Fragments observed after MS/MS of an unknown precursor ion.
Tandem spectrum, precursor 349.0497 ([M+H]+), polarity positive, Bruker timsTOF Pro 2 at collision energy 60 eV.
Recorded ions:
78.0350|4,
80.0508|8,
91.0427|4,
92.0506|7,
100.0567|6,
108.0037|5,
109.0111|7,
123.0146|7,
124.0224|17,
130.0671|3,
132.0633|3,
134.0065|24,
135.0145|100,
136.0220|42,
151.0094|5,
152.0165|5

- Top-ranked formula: C13H14F2N2O3S2
- What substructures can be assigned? alcohol, sulfonamide, pyridine, piperidine, thiophene
- Structure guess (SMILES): O=S(=O)(c1cnc2ccsc2c1)N1CCC(F)(F)C(CO)C1
